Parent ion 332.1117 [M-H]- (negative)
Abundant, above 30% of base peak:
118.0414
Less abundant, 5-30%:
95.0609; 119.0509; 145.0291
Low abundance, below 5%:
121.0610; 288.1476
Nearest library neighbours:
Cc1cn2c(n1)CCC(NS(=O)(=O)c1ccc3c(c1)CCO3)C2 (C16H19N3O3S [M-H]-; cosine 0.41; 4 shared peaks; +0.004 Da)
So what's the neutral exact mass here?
333.1188
Molecular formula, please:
C15H18F3NO4
Product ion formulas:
145.0291 C9H5O2-, 118.0414 C8H6O-
Interpret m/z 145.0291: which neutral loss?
C6H12F3NO2
Functional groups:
amide, alcohol, benzene ring, trifluoromethyl
Structure, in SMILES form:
O=C(NC(CO)c1ccccc1C(F)(F)F)C1(O)CCOCC1
Name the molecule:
4-hydroxy-N-{2-hydroxy-1-[2-(trifluoromethyl)phenyl]ethyl}oxane-4-carboxamide
Instrument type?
Bruker timsTOF Pro 2
Energy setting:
40 eV
Collision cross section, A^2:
190.4
